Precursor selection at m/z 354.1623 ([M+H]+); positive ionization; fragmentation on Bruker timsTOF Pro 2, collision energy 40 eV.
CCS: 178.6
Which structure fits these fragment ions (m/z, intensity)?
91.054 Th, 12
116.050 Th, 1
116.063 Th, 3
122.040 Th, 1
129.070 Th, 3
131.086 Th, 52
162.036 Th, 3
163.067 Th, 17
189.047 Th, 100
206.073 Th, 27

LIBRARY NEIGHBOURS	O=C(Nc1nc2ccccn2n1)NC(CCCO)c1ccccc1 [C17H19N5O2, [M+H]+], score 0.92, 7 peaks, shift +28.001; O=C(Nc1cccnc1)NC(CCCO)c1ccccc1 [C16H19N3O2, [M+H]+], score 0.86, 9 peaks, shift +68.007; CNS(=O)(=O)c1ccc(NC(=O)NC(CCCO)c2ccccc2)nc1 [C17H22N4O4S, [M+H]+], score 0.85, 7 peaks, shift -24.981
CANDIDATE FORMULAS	C13H25F5NO2P (+2.0 ppm), C20H20FN3O2 (+3.0 ppm), C12H24FN5O4S (+4.9 ppm), C13H17F2N9O (+7.4 ppm), C13H25F2N5S2 (+8.7 ppm); 54 CHNOPSFCl formulas within 10 ppm
FORMULA	C20H20FN3O2
SMILES	O=C(NC(CCCO)c1ccccc1)c1c[nH]nc1-c1ccccc1F
